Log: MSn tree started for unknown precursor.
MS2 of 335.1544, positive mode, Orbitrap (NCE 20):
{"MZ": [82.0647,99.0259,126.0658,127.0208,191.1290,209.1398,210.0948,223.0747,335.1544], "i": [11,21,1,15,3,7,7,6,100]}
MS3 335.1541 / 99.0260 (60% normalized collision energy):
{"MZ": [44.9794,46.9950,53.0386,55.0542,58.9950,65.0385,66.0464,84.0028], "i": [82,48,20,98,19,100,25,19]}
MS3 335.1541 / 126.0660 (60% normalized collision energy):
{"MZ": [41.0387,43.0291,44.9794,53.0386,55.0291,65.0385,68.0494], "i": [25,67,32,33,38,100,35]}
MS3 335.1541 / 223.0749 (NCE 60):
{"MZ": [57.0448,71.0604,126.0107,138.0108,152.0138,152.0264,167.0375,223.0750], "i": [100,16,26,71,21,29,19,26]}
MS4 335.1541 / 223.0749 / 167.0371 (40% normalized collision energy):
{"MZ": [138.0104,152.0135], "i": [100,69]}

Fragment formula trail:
C16H23N4O2S+, minus C11H16N4O2 gives C5H7S+
C16H23N4O2S+, minus C11H15NOS gives C5H8N3O+
1. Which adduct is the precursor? [M+H]+
2. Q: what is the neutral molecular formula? C16H22N4O2S
3. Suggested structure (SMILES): O=C(N1CCC(n2nc(C3CC3)[nH]c2=O)CC1)C12CSC(C1)C2
